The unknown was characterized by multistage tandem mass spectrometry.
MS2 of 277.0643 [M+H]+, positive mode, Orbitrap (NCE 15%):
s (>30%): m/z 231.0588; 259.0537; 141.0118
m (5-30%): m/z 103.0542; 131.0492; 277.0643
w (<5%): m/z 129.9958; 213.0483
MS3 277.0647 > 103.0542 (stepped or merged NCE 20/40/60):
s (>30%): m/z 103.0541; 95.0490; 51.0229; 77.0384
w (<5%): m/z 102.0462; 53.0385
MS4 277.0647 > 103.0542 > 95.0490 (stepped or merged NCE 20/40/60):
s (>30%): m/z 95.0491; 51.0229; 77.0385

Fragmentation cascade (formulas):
C13H13N2O3S+ -(C5H6N2O3S)-> C8H7+
1. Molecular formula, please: C13H12N2O3S
2. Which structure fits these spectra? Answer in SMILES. c1nc(C(=O)NCC(C(=O)O)c2ccccc2)cs1
